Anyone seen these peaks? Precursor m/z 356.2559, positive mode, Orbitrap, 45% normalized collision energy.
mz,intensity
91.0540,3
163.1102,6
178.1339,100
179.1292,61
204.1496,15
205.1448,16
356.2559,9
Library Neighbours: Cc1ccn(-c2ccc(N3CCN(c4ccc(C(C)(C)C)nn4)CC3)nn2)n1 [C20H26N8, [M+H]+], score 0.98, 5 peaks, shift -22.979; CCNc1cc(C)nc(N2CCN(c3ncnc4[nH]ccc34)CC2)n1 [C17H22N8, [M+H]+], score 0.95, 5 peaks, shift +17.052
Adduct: [M+H]+
Candidate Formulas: C19H29N7 (+0.5 ppm), C15H34FN3O5 (+1.1 ppm), C11H33N9O2S (+2.3 ppm), C18H33F4NO (-3.4 ppm), C16H35F2N3OS (+4.9 ppm); 9 CHNOPSFCl formulas within 5 ppm
Formula: C19H29N7
Smiles: c1c(C)nc(N2CCN(c3ccc(C(C)(C)C)nn3)CC2)nc1NCC
